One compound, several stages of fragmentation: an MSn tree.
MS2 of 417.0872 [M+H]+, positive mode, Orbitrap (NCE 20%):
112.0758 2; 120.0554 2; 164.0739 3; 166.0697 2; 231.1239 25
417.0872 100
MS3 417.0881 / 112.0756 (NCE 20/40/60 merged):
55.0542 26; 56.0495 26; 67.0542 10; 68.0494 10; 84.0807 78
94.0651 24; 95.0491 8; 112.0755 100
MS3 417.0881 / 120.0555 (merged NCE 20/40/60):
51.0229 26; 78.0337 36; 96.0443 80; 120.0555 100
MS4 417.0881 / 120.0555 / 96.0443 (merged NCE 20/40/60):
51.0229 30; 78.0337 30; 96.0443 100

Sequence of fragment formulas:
C20H19Cl2N4O2+, minus C14H9Cl2N3O gives C6H10NO+
C20H19Cl2N4O2+, minus C14H13Cl2NO2 gives C6H6N3+
Molecular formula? C20H18Cl2N4O2. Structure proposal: O=C(Cc1ccc(Cl)c(Cl)c1)N1CCC(c2nc(-c3ccccn3)no2)CC1.
